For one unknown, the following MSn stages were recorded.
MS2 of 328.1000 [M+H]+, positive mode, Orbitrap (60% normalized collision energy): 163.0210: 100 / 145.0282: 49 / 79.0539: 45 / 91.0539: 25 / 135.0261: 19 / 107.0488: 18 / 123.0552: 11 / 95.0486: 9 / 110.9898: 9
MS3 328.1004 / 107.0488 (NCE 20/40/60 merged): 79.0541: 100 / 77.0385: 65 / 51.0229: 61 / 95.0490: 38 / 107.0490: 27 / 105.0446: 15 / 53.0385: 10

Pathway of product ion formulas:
C18H18NO3S+, minus C11H11NO2S gives C7H7O+
1. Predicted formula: C18H17NO3S
2. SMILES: o1c(CNC(=O)C(C)Oc2ccccc2)ccc1-c1ccsc1
